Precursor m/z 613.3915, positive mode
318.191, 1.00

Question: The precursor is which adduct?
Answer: [2M+Na]+
Question: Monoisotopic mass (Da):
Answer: 295.2008
Question: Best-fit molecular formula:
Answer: C14H25N5O2
Question: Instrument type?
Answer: Bruker timsTOF Pro 2
Question: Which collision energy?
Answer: 40 eV
Question: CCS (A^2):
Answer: 242.4
